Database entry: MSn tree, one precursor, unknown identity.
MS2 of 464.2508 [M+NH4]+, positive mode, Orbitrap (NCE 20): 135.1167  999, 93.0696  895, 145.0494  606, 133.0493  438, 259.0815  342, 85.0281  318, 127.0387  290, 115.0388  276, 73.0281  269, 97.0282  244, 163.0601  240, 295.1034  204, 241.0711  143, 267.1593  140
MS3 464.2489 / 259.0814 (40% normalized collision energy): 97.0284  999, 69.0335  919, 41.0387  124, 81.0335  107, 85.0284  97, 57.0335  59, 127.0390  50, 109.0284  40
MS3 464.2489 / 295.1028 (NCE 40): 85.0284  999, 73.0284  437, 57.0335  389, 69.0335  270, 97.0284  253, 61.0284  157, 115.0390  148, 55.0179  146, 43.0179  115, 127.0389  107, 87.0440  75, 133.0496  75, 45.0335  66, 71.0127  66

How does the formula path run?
C21H38NO10+, minus C10H23NO3 gives C11H15O7+
C21H38NO10+, minus C10H19NO gives C11H19O9+
formula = C21H34O10
class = Terpene glycosides
smiles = CC1(C)C2CC=C(COC3OC(COC4OCC(O)C(O)C4O)C(O)C(O)C3O)C1C2
name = [(1S,5R)-6,6-Dimethylbicyclo[3.1.1]hept-2-en-2-yl]methyl 6-O-alpha-L-arabinopyranosyl-beta-D-glucopyranoside
